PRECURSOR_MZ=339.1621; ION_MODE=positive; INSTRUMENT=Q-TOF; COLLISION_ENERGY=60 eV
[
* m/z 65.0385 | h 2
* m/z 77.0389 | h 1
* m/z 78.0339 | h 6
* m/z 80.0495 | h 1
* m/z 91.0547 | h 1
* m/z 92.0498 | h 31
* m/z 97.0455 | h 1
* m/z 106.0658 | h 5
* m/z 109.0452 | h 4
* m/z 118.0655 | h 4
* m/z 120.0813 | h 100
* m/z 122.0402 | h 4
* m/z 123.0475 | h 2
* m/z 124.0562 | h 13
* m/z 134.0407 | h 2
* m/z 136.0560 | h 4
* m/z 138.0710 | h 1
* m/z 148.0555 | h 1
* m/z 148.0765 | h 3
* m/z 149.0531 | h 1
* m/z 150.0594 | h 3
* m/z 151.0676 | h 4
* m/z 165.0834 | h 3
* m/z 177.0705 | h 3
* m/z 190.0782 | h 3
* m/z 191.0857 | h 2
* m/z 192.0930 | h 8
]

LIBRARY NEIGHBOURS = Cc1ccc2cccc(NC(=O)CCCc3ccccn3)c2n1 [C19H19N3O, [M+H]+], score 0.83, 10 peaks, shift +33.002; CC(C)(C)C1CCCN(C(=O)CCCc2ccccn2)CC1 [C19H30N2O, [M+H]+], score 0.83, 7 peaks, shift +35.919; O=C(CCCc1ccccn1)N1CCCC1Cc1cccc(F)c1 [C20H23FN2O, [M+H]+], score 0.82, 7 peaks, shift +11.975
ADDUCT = [M+H]+
NEUTRAL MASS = 338.1543
FORMULA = C19H19FN4O
FRAGMENTS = 192.0930 C10H11FN3+, 120.0813 C8H10N+, 109.0452 C7H6F+, 92.0498 C6H6N+, 78.0339 C5H4N+
SMILES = Cn1cnc(-c2ccc(F)cc2)c1NC(=O)CCCc1ccccn1
